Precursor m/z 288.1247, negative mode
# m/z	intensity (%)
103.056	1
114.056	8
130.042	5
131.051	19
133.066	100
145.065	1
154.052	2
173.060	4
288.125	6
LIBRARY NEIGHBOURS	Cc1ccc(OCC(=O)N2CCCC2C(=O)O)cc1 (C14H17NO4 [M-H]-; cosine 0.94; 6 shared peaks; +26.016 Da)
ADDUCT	[M-H]-
CANDIDATE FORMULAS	C7H21FN5O4P (+1.6 ppm), C16H19NO4 (+2.0 ppm), C9H16FN7O3 (+7.3 ppm), C13H23NO4S (-9.7 ppm); 22 CHNOPSFCl formulas within 10 ppm
FORMULA	C16H19NO4
FRAGMENTS	173.060 C11H9O2-, 133.066 C9H9O-, 131.051 C9H7O-, 130.042 C9H6O-, 114.056 C5H8NO2-
SMILES	O=C(O)C1CCCN1C(=O)COc1ccc2c(c1)CCC2
NAME	(2R)-1-[2-(2,3-dihydro-1H-inden-5-yloxy)acetyl]pyrrolidine-2-carboxylic acid
INSTRUMENT	Bruker timsTOF Pro 2
COLLISION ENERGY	stepped 20/40/60 eV
CCS	174.7
